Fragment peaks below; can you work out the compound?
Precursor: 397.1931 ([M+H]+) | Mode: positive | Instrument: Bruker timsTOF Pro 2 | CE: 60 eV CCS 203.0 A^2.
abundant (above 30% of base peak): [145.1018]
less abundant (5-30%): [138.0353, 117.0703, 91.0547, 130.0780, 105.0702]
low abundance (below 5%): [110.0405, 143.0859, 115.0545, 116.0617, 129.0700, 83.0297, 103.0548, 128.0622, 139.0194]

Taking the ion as [M+H]+, the neutral mass is 397.1931 - 1.0073 = 396.1858 Da.
Only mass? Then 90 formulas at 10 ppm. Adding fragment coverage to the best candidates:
C16H25FN8OS +0.5 ppm, 100%
C20H26F2N2O4 -0.6 ppm, 100%
C23H25FN2O3 +2.3 ppm, 100%
The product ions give C23H25FN2O3 and C20H26F2N2O4 the same support; formula: C23H25FN2O3 (+2.3 ppm, RDBE 12).
Formulas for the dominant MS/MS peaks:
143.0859 C11H11+, loss of C12H15FN2O3
138.0353 C7H5FNO+, loss of C16H21NO2
130.0780 C10H10+, loss of C13H16FN2O3
117.0703 C9H9+, loss of C14H17FN2O3
110.0405 C6H5FN+, loss of C17H21NO3
105.0702 C8H9+, loss of C15H17FN2O3
91.0547 C7H7+, loss of C16H19FN2O3; benzyl/tropylium
Substructure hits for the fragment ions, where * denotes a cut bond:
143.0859 *C1(C)CCCc2ccccc21
130.0780 *C1(*)CCCc2ccccc21
117.0703 *CCCc1ccccc1*
110.0405 *Nc1ccc(*)c(F)c1
Spectrum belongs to N-[3-fluoro-4-(morpholine-4-carbonyl)phenyl]-1-methyl-1,2,3,4-tetrahydronaphthalene-1-carboxamide (C23H25FN2O3); structure given as CC1(C(=O)Nc2ccc(C(=O)N3CCOCC3)c(F)c2)CCCc2ccccc21.
